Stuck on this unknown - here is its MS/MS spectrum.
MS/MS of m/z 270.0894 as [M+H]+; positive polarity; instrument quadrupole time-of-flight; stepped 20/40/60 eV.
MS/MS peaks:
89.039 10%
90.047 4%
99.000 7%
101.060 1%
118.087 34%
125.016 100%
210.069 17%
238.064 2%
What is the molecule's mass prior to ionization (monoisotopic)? 269.0819. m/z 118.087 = C5H12NO2+. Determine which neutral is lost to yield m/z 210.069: C2H4O2. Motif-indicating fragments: 125.016 = chlorobenzyl. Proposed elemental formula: C13H16ClNO3. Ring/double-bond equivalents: 6. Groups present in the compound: ester, amide, methoxy, benzene ring, aryl chloride. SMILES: COC(=O)C(C)(C)NC(=O)Cc1ccc(Cl)cc1. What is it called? methyl 2-[2-(4-chlorophenyl)acetamido]-2-methylpropanoate.
